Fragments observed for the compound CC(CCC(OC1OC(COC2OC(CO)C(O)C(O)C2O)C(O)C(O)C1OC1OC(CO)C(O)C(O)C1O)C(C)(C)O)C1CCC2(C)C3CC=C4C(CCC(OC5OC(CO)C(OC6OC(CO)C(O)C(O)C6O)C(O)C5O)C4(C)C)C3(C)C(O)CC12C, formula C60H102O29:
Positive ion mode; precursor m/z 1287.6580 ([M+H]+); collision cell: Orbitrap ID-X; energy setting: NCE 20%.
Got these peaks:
big peaks: 325.1129 [C12H21O10+] 145.0493 [C6H9O4+] 423.3618 441.3725. mid-size peaks: 163.0598 [C6H11O5+] 85.0282 [C4H5O2+] 289.0917 [C12H17O8+] 459.3812 127.0385 [C6H7O3+] 405.3518. small peaks: 603.4198 271.0812.
